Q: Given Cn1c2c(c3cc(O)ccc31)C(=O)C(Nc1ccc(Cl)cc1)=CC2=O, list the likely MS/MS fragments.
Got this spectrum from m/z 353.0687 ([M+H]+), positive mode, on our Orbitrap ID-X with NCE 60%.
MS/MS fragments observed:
strong (>30%): 174.055 [C10H8NO2+]
medium (5-30%): 144.044 [C9H6NO+] 146.060 [C9H8NO+] 150.010 [C8H5ClN+] 160.039 [C9H6NO2+] 172.076 [C11H10NO+] 178.006 [C9H5ClNO+] 180.021 [C9H7ClNO+] 196.016 198.055 [C12H8NO2+] 303.078 [C18H11N2O3+] 318.101 [C19H14N2O3+]
weak (<5%): 118.065 [C8H8N+] 148.076 [C9H10NO+] 170.060 [C11H8NO+] 177.042 201.042 202.050 [C11H8NO3+] 317.093 [C19H13N2O3+] 325.075 [C18H14ClN2O2+]
